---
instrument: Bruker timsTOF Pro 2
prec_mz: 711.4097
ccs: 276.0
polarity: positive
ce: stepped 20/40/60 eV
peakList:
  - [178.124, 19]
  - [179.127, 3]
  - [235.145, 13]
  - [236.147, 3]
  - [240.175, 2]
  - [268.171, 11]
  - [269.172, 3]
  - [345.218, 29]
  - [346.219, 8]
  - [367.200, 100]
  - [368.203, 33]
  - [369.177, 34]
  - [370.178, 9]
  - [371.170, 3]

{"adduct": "[2M+Na]+", "neutral_mass": "344.2100", "formula": "C20H28N2O3", "groups": "amide; methoxy; benzene ring; pyrrolidine", "name": "2-cyclopentyl-N-{2-[3-(4-methoxyphenyl)pyrrolidin-1-yl]-2-oxoethyl}acetamide", "smiles": "COc1ccc(C2CCN(C(=O)CNC(=O)CC3CCCC3)C2)cc1"}
